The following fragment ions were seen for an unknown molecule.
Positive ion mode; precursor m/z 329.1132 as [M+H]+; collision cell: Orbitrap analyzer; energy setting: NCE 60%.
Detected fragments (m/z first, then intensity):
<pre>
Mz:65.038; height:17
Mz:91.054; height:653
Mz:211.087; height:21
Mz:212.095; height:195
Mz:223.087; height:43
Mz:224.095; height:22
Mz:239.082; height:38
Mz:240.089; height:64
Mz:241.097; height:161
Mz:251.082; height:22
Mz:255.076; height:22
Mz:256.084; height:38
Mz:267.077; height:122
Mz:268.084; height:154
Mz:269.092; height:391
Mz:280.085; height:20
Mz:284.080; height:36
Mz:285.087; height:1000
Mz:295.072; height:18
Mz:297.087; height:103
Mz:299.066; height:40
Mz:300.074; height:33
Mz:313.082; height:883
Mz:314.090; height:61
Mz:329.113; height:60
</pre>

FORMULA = C17H16N2O5
GROUPS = carboxylic acid; phenol; methoxy; benzene ring; pyridine
SMILES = COc1cc2c(cc1OC)nc(O)c1c(C)nc(C)c(C(=O)O)c12
NAME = 8,9-dimethoxy-2,4-dimethyl-5-oxo-5,6-dihydrobenzo[c][2,7]naphthyridine-1-carboxylic acid
